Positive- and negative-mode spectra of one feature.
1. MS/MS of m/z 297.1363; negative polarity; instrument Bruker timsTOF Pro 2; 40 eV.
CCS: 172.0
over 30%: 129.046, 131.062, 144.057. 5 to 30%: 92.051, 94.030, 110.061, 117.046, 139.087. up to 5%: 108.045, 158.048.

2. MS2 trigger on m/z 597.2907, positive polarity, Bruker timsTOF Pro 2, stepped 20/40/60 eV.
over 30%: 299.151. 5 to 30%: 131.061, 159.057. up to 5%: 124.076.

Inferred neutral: 298.1436 from 297.1363 as [M-H]-; 298.1417 from 597.2907 as [2M+H]+
Give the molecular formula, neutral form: C16H18N4O2. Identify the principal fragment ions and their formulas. from the [2M+H]+ precursor, 299.151 C16H19N4O2+; 159.057 C9H7N2O+; 131.061 C8H7N2+. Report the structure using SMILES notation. Cc1noc(C)c1CCNC(=O)Cc1c[nH]c2ncccc12.
